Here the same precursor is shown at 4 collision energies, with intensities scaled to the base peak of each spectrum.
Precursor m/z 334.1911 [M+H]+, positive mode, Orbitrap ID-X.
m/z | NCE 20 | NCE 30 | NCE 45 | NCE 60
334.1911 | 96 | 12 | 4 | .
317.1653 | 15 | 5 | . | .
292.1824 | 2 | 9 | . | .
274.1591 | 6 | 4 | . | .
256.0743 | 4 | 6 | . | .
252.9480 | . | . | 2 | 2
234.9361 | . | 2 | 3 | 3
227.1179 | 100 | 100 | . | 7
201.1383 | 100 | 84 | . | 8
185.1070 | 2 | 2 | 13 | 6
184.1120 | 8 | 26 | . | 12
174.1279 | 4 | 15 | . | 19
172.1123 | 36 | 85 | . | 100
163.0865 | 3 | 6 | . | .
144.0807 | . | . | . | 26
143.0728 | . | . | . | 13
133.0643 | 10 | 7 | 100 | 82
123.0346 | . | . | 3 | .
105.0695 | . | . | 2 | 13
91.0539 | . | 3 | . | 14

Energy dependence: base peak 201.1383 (C13H17N2+) at low CE -> 172.1123 (C12H14N+) at high CE.
Give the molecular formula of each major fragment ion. 317.1653 C21H21N2O+, 227.1179 C14H15N2O+, 201.1383 C13H17N2+, 185.1070 C12H13N2+, 184.1120 C13H14N+, 174.1279 C12H16N+, 172.1123 C12H14N+, 144.0807 C10H10N+
Composition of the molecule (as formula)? C21H23N3O
Identify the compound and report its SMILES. CCn1cc2c3c(cccc31)CN(C(=O)NCc1ccccc1)CC2
